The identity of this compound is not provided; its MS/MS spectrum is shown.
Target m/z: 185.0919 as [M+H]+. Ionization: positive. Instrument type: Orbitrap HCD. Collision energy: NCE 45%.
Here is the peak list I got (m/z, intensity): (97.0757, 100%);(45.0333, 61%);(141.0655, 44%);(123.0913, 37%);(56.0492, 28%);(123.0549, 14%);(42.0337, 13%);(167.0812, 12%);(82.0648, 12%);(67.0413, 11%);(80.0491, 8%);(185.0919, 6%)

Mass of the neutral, [M+H]+ basis: 185.0919 - 1.0073 = 184.0846 Da
We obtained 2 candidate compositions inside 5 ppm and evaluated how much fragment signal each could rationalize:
C6H14F2N2S +0.3 ppm, 12%
C8H12N2O3 -0.9 ppm, 100%
The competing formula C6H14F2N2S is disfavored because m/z 45.0333, explained by C8H12N2O3 as C2H5O+, is not a subformula ion of it.
Formula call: C8H12N2O3 | -0.9 ppm | RDBE 4
What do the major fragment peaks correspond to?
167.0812 C8H11N2O2+, loss of water (H2O)
141.0655 C6H9N2O2+, loss of C2H4O
123.0913 C7H11N2+, loss of CH2O3
123.0549 C6H7N2O+, loss of C2H6O2
97.0757 C5H9N2+, loss of C3H4O3
80.0491 C5H6N+, loss of C3H7NO3
45.0333 C2H5O+, loss of C6H8N2O2
In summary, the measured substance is Cc1nn(CCO)c(C)c1C(=O)O, of composition C8H12N2O3.
